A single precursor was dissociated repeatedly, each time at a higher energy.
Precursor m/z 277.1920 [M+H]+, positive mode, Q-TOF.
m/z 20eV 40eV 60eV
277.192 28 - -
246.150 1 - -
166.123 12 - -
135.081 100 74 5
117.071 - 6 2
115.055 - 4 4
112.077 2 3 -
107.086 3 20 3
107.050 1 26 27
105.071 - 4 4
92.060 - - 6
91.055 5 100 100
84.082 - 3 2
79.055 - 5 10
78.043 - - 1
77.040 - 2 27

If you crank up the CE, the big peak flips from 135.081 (C9H11O+) to 91.055 (C7H7+).
1. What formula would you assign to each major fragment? 166.123 C10H16NO+; 135.081 C9H11O+; 107.086 C8H11+; 107.050 C7H7O+; 91.055 C7H7+; 79.055 C6H7+; 77.040 C6H5+
2. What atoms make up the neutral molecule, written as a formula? C16H24N2O2
3. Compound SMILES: CCOc1ccccc1CN(C)C(=O)C1CCCC1N
